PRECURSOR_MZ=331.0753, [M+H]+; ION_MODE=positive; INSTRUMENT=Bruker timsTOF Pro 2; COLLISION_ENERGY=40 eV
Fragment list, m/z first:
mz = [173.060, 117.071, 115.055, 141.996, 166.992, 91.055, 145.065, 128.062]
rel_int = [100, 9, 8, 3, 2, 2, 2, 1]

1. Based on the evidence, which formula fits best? C16H14N2O4S
2. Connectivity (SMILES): Cc1c(C(=O)NCc2nc(C(=O)O)cs2)oc2c(C)cccc12
